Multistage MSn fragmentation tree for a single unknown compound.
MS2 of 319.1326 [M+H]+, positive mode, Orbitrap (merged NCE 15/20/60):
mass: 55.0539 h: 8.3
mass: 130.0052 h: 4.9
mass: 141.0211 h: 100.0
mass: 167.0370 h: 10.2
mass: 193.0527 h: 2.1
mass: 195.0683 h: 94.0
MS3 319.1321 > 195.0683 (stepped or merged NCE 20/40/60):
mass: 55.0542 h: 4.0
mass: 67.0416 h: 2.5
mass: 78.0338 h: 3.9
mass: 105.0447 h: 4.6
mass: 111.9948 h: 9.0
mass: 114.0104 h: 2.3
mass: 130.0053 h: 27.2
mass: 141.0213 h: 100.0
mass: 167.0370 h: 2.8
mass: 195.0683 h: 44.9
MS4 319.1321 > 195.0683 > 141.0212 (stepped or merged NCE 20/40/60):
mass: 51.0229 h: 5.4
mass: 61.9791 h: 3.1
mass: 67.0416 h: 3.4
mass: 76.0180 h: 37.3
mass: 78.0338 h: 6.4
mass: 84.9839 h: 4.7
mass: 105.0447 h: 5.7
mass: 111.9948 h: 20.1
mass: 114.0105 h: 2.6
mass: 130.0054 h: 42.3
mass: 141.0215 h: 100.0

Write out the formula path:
C16H20ClN4O+ -(C6H8N2O)-> C10H12ClN2+ -(C4H6)-> C6H6ClN2+
FORMULA	C16H19ClN4O
SMILES	CCc1cnc(OC2CCN(c3ncccc3Cl)CC2)nc1
